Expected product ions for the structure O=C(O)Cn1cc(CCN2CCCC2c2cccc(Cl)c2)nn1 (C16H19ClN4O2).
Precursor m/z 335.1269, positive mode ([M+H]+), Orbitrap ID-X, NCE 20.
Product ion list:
big peaks [30-100%]: [194.0734 [C11H13ClN+] 335.1275 [C16H20ClN4O2+]]
mid-size peaks [5-30%]: [165.0468 [C10H10Cl+] 232.0892]
small peaks [0-5%]: [82.0651 [C5H8N+] 126.0551 128.0708 197.1201 220.0894 307.1214]
